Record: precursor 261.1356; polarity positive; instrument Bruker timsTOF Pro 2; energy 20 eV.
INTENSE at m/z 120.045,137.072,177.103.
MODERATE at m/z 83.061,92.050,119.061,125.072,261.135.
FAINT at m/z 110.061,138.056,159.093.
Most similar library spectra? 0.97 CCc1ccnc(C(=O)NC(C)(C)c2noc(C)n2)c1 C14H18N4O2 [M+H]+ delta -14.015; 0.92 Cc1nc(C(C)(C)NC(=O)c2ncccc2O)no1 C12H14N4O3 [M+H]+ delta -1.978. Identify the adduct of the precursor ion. [M+H]+. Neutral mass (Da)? 260.1273. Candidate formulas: C10H17FN4O3 (-0.6 ppm), C12H21ClN2O2 (-3.2 ppm), C13H16N4O2 (+3.8 ppm); 12 CHNOPSFCl formulas within 10 ppm. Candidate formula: C13H16N4O2. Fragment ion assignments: 177.103 C10H13N2O+, 137.072 C7H9N2O+, 125.072 C6H9N2O+, 120.045 C7H6NO+, 92.050 C6H6N+. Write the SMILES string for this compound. Cc1cccc(C(=O)NC(C)(C)c2noc(C)n2)n1.
